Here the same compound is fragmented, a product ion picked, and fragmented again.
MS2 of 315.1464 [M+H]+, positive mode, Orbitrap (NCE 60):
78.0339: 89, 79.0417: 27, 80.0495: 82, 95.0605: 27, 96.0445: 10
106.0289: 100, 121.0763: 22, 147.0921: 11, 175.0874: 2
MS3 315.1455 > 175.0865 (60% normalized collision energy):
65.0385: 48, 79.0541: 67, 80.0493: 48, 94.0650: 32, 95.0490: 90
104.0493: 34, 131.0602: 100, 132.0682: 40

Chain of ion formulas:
C16H19N4O3+ -(C6H8N2O2)-> C10H11N2O+
From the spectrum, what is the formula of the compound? C16H18N4O3
Best-matching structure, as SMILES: Cn1cc(C2CC(C(=O)O)CN(C(=O)c3ccncc3)C2)cn1
